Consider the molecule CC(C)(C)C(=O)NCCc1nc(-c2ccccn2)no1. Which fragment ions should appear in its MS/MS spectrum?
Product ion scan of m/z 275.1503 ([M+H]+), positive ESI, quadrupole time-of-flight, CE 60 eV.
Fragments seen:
mz,intensity
78.0343,100
105.0456,9
119.0611,8
120.0566,50
121.0406,15
